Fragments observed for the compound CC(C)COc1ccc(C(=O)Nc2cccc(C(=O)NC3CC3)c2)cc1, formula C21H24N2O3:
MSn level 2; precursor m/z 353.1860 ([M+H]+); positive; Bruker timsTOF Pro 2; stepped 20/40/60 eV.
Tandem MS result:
m/z=353.186, I=35 "C21H25N2O3+"; m/z=296.129, I=1000 "C18H18NO3+"; m/z=212.071, I=30 "C13H10NO2+"; m/z=177.092, I=449 "C11H13O2+"; m/z=121.029, I=954 "C7H5O2+"; m/z=93.034, I=95 "C6H5O+"
CCS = 203.2
